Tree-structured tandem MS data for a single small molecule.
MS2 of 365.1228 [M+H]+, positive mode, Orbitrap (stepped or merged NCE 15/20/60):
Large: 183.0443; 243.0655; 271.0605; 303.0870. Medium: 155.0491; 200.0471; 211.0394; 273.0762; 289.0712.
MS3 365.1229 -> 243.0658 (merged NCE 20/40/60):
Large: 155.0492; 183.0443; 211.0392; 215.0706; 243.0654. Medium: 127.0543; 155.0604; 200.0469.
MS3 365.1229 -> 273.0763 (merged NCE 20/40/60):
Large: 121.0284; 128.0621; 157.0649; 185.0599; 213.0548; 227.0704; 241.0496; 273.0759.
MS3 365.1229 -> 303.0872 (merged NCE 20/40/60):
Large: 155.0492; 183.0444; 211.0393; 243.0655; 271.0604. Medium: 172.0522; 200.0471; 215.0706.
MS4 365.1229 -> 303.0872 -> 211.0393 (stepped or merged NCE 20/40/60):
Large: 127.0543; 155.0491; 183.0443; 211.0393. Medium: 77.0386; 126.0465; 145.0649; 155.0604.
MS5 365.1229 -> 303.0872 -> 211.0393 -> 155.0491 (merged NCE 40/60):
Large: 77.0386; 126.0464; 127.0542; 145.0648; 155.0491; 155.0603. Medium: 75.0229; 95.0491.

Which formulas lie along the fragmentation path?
C18H21O8+ -(C4H10O4)-> C14H11O4+
C18H21O8+ -(C3H8O3)-> C15H13O5+
C18H21O8+ -(C2H6O2)-> C16H15O6+ -(C3H8O3)-> C13H7O3+ -(C2O2)-> C11H7O+
Formula	C18H20O8
Smiles	COC(=O)CC1CC2(C(=O)c3c(O)cccc3C2(O)C(=O)OC)C(C)O1
